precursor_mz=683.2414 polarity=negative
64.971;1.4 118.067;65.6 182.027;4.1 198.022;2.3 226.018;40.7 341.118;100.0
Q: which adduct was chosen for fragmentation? [2M-H]-. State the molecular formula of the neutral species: C15H22N2O5S. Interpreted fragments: 341.118 C15H21N2O5S-; 226.018 C9H8NO4S-; 182.027 C8H8NO2S-; 118.067 C8H8N-. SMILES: COC1CCN(S(=O)(=O)NC(Cc2ccccc2)C(=O)O)CC1. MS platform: Bruker timsTOF Pro 2. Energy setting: 20/40/60 eV combined. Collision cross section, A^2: 247.0.
